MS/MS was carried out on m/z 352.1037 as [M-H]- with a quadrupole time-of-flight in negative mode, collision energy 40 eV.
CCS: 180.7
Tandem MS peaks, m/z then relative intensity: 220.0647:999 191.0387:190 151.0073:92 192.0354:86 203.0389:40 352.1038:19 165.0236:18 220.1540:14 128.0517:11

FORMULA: C17H18ClF2N3O
NAME: 5-chloro-2-[1-(3,3-difluorocyclopentanecarbonyl)pyrrolidin-2-yl]-1H-1,3-benzodiazole
SMILES: O=C(C1CCC(F)(F)C1)N1CCCC1c1nc2cc(Cl)ccc2[nH]1
